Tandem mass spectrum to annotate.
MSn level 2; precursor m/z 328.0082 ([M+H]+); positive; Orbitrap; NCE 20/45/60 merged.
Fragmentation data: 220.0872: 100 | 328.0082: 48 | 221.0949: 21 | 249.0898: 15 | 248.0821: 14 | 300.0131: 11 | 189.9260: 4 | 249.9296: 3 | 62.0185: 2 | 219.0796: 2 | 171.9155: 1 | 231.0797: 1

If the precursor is [M+H]+, then M = 328.0082 - 1.0073 = 327.0009 Da.
Elemental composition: C15H10BrN3O, +0.6 ppm, RDBE 12.
Here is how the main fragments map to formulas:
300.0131 C14H11BrN3+, loss of carbon monoxide (CO)
249.0898 C15H11N3O+, loss of a bromine radical (Br)
248.0821 C15H10N3O+, loss of hydrogen bromide (BrH)
221.0949 C14H11N3+, loss of CBrO
220.0872 C14H10N3+, loss of CHBrO
Pretty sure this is 1-Azakenpaullone, C15H10BrN3O, SMILES C1C(=O)Nc2cccnc2-c2[nH]c3ccc(Br)cc3c21.
Class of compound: Indoles
